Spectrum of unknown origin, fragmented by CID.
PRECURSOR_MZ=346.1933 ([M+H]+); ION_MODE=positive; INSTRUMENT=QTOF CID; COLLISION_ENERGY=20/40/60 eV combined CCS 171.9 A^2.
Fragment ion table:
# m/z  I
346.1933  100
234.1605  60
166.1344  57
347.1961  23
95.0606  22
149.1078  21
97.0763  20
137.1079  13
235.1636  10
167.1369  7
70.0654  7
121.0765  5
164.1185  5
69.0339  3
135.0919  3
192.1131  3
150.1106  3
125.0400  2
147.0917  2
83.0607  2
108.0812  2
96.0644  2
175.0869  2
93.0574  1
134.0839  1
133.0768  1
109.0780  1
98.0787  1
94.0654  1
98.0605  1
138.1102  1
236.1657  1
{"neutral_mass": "345.1853", "formula": "C19H24FN3O2", "smiles": "Cc1cc(C2CCCN(C(=O)CCCOc3cccc(F)c3)C2)n[nH]1", "name": "4-(3-fluorophenoxy)-1-[3-(5-methyl-1H-pyrazol-3-yl)piperidin-1-yl]butan-1-one"}
